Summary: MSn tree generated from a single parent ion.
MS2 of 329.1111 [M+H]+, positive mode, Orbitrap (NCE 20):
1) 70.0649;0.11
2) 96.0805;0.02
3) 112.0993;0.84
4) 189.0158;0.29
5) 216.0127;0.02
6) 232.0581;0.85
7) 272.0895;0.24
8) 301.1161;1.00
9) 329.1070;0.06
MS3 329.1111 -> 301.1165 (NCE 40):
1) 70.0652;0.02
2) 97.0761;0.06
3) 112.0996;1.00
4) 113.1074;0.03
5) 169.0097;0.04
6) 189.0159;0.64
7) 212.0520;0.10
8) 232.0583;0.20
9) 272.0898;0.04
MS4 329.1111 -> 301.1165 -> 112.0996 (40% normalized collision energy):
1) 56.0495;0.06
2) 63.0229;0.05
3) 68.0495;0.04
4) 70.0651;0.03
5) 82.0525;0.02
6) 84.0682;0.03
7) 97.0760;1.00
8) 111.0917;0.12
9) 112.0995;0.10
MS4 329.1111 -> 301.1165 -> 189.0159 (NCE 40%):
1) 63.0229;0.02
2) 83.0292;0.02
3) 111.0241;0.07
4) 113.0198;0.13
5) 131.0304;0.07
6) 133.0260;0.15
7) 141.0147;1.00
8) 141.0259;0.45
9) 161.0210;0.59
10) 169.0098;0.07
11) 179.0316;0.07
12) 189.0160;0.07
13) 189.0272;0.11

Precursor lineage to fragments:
C15H16F3N2O3+ -(CO)-> C14H16F3N2O2+ -(C8H4F3O2)-> C6H12N2+
C15H16F3N2O3+ -(CO)-> C14H16F3N2O2+ -(C6H12N2)-> C8H4F3O2+
What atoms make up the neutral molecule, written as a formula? C15H15F3N2O3
Best-matching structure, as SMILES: O=C(c1cc(O)ccc1C(F)(F)F)N1CCN(C2CC2)C(=O)C1
